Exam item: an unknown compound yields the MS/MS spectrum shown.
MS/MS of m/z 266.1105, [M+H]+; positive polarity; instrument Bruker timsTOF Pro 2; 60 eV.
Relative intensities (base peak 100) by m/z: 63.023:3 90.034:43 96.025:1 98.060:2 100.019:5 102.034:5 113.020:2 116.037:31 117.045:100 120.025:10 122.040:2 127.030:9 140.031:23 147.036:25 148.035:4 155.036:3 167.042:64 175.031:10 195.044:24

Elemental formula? C13H13F2N3O. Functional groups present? amide, benzene ring, pyrrolidine, imidazole. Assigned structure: O=C(c1ccc2[nH]c(C(F)F)nc2c1)N1CCCC1. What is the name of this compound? 2-(difluoromethyl)-5-(pyrrolidine-1-carbonyl)-1H-1,3-benzodiazole.
